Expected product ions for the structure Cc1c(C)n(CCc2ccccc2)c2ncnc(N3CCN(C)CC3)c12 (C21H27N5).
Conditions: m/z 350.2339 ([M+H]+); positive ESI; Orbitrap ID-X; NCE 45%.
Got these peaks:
84.0806;0.10 = C5H10N+|105.0697;0.02 = C8H9+|189.1133;0.09 = C10H13N4+|202.1211;0.10 = C11H14N4+|293.1758;1.00 = C18H21N4+|319.1912;0.03 = C20H23N4+|350.2326;0.03 = C21H28N5+
